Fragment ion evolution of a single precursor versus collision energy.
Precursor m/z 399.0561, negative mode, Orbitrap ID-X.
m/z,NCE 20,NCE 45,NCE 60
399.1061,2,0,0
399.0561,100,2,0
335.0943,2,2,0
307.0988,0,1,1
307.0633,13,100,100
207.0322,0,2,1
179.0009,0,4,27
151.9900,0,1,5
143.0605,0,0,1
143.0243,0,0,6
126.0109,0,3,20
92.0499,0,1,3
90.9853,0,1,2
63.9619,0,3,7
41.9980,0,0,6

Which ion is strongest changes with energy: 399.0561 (C20H16ClN2O3S-) at the low end, 307.0633 (C18H12ClN2O-) at the high end.
1. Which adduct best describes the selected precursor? [M-H]-
2. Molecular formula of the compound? C20H17ClN2O3S
3. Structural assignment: O=C(Nc1ccc(Cl)c(N2CCCS2(=O)=O)c1)c1cccc2ccccc12
